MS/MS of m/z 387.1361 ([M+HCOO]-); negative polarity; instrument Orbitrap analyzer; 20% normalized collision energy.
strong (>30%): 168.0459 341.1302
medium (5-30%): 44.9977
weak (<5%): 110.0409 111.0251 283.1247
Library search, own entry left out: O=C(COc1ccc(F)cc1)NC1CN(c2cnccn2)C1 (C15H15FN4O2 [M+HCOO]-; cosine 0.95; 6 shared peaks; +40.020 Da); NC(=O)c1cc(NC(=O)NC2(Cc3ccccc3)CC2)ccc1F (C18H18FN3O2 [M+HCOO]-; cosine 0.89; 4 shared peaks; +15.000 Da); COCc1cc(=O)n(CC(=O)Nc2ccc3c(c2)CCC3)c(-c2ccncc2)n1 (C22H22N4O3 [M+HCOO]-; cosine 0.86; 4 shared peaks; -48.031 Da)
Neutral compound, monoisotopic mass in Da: 342.1380
Candidate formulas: C19H19FN2O3 (-0.2 ppm), C11H20F6N2O3 (+0.2 ppm), C12H16F2N8O2 (+4.3 ppm); 34 CHNOPSFCl formulas within 5 ppm
What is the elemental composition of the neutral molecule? C19H19FN2O3
Determine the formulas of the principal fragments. 341.1302 C19H18FN2O3-, 283.1247 C17H16FN2O-
Enter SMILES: c1ccccc1C1NC(=O)CCC1NC(=O)COc1ccc(F)cc1
Exam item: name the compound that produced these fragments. rac-2-(4-fluorophenoxy)-N-[(2R,3S)-6-oxo-2-phenylpiperidin-3-yl]acetamide
